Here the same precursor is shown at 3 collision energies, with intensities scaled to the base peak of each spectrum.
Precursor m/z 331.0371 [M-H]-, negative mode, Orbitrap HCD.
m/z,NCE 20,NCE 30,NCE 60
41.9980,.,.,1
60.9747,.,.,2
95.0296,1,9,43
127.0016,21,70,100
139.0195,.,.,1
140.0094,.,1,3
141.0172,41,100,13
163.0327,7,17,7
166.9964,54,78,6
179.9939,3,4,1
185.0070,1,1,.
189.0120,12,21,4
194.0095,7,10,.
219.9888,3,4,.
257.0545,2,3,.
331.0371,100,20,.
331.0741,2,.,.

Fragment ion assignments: 189.0120 C9H5N2OS-; 163.0327 C8H7N2S-; 141.0172 C7H6FS-; 95.0296 C6H4F-. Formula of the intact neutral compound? C16H13FN2OS2. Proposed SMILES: Cc1nc2cc(NC(=O)CSc3ccc(F)cc3)ccc2s1.
